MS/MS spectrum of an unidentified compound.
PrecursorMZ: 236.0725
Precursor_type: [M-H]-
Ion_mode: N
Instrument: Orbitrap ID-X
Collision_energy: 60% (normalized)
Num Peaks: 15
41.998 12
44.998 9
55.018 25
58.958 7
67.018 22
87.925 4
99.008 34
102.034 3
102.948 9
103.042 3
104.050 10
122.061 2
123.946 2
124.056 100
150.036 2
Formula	C12H12FNO3
Smiles	Cc1ccc(N2CC(C(=O)O)CC2=O)cc1F
